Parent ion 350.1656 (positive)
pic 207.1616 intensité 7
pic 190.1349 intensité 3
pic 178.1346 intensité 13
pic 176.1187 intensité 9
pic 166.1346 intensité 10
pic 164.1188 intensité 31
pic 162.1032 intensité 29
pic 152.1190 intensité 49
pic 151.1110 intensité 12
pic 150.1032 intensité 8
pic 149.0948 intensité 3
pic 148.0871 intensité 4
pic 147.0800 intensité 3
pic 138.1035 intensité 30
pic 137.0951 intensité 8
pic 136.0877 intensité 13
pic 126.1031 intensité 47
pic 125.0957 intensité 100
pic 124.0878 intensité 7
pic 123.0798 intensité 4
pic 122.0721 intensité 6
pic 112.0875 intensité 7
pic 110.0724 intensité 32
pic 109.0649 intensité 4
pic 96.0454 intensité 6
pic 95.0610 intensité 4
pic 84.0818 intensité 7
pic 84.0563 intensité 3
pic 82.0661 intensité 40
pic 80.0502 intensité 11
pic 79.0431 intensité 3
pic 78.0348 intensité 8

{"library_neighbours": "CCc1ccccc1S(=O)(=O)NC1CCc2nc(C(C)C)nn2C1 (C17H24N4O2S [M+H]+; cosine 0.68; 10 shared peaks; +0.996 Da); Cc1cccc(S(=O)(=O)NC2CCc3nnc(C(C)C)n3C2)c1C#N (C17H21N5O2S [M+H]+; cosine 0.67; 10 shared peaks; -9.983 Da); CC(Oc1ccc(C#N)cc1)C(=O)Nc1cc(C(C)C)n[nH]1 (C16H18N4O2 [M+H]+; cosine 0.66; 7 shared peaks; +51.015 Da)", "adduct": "[M+H]+", "neutral_mass": "349.1572", "candidate_formulas": "C15H28ClN3O2S (-2.2 ppm), C8H25ClFN9OS (+2.3 ppm), C16H23N5O2S (+3.1 ppm), C13H21F2N5O4 (+6.2 ppm); 50 CHNOPSFCl formulas within 10 ppm", "formula": "C16H23N5O2S", "fragments": "152.1190 C8H14N3+, 126.1031 C6H12N3+, 82.0661 C5H8N+", "smiles": "C1CC(Cc2n[nH]c(C(C)C)n2)CCN1S(=O)(=O)c1cccnc1", "instrument": "Bruker timsTOF Pro 2", "collision_energy": "60 eV", "ccs": "180.9"}
